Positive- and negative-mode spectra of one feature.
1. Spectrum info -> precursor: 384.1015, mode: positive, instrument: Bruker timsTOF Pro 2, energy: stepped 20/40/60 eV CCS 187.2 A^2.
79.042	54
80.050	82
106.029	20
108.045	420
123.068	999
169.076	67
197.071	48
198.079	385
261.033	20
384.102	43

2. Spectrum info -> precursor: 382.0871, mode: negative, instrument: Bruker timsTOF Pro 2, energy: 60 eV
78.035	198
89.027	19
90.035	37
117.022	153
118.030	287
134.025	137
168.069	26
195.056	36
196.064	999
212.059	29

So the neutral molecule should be 383.0942 from 384.1015 as [M+H]+; 383.0944 from 382.0871 as [M-H]-.
{"formula": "C19H17N3O4S", "fragments": "from the [M+H]+ precursor, 169.076 C11H9N2+, 123.068 C7H9NO+, 108.045 C6H6NO+, 80.050 C5H6N+, 79.042 C5H5N+", "smiles": "COc1ccccc1NS(=O)(=O)c1ccc(NC(=O)c2ccncc2)cc1", "name": "N-{4-[(2-methoxyphenyl)sulfamoyl]phenyl}pyridine-4-carboxamide"}
